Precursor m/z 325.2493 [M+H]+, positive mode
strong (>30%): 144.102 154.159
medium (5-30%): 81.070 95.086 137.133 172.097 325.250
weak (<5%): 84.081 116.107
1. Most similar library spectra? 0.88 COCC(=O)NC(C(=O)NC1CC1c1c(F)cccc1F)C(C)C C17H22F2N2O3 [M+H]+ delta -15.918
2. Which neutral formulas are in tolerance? C15H33FN2O4 (-1.3 ppm), C18H32N2O3 (+2.3 ppm), C11H29FN8O2 (+7.0 ppm), C13H30F2N6O (-8.9 ppm); 12 CHNOPSFCl formulas within 10 ppm
3. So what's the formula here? C18H32N2O3
4. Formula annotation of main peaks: 172.097 C8H14NO3+, 154.159 C10H20N+, 144.102 C7H14NO2+, 137.133 C10H17+, 95.086 C7H11+, 81.070 C6H9+
5. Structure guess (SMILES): COCC(=O)NC(C(=O)NCC1CC1C1CCCCC1)C(C)C
6. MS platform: Bruker timsTOF Pro 2
7. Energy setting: 20 eV
8. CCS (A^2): 186.4
